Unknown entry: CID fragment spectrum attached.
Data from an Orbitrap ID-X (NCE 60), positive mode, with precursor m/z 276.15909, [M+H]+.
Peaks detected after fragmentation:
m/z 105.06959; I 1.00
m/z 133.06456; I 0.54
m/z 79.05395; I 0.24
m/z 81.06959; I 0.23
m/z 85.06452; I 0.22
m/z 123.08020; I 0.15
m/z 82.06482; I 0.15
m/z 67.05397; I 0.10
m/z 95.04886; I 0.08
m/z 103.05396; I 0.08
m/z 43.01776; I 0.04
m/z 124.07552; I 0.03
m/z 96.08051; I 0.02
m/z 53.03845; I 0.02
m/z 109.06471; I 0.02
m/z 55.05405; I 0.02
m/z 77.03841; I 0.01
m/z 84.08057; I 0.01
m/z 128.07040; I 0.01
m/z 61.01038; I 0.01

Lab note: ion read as [M+H]+, so M = 276.15909 - 1.0073 = 275.1518 Da.
The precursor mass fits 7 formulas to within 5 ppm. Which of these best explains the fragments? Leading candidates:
C16H21NO3 -1.2 ppm, 100%
C10H22N5O2P +2.6 ppm, 79%
C9H21N7OS -3.7 ppm, 79%
Fragment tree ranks C16H21NO3 first (-1.2 ppm, RDBE 7).
Subformula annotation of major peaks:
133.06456 C9H9O+, loss of C7H13NO2
105.06959 C8H9+, loss of C8H13NO3
85.06452 C5H9O+, loss of C11H13NO2
82.06482 C5H8N+, loss of C11H14O3
81.06959 C6H9+, loss of C10H13NO3
79.05395 C6H7+, loss of C10H15NO3
67.05397 C5H7+, loss of C11H15NO3
Which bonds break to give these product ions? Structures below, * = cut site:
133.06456 *C(=O)c1cccc(C)c1C
105.06959 *c1cccc(C)c1C
82.06482 *C1CCN(*)CC1
Solution: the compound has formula C16H21NO3 and SMILES Cc1cccc(C(=O)N2CCC(CC(=O)O)CC2)c1C.
